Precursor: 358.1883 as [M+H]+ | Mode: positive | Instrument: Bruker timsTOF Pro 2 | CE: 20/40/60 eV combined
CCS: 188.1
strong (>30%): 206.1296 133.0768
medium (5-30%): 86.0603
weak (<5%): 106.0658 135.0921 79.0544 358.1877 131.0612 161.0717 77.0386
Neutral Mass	357.1801
Precursor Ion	C18H24N5O3+
Fragments	206.1296 C11H16N3O+; 135.0921 C8H11N2+; 133.0768 C8H9N2+; 106.0658 C7H8N+; 86.0603 C4H8NO+
Formula	C18H23N5O3
Rdbe	10
Groups	amide, methoxy, pyridine, pyrazole
Name	N-{2-[(dimethylcarbamoyl)methyl]-4,5,6,7-tetrahydro-2H-indazol-7-yl}-4-methoxypyridine-2-carboxamide
Smiles	COc1ccnc(C(=O)NC2CCCc3cn(CC(=O)N(C)C)nc32)c1
